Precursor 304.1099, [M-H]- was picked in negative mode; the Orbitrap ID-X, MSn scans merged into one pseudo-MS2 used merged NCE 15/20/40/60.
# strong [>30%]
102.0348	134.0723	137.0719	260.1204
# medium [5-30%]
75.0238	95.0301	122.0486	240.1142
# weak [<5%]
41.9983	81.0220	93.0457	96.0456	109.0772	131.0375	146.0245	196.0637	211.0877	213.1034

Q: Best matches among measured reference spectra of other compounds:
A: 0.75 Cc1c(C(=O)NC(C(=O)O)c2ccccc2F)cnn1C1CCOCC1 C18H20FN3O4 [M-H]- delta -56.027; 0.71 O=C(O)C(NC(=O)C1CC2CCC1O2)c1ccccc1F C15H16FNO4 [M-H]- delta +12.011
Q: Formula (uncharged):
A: C15H16FN3O3
Q: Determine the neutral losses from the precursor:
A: CO2 (carbon dioxide) to 260.1204
Q: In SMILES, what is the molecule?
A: Cc1nn(C)c(C)c1C(=O)NC(C(=O)O)c1ccccc1F
Q: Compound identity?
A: 2-(2-fluorophenyl)-2-[(1,3,5-trimethyl-1H-pyrazol-4-yl)formamido]acetic acid
